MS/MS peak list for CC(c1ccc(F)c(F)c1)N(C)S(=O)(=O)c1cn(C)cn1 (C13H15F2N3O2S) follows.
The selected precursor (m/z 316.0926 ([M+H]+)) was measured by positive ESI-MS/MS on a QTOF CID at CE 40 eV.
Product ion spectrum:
176.049[100], 83.061[28], 82.053[26], 81.045[8], 141.052[6]
145.007[3]
